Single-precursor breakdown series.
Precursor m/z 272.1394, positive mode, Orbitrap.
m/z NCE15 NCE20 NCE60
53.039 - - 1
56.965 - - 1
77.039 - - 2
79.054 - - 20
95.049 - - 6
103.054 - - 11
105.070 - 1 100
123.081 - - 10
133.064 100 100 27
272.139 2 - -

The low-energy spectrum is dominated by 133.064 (C9H9O+), the high-energy spectrum by 105.070 (C8H9+).
ADDUCT	[M+H]+
FRAGMENTS	133.064 C9H9O+, 105.070 C8H9+, 103.054 C8H7+
FORMULA	C15H17N3O2
SMILES	Cc1cccc(C(=O)NCc2noc(C3CC3)n2)c1C
